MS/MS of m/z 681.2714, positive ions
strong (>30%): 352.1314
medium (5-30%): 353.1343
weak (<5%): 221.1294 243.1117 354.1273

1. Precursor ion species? [2M+Na]+
2. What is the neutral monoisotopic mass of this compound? 329.1409
3. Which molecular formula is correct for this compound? C14H23N3O4S
4. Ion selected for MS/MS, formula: C28H46N6NaO8S2+
5. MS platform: Bruker timsTOF Pro 2
6. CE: 20/40/60 eV combined
7. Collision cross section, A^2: 246.1
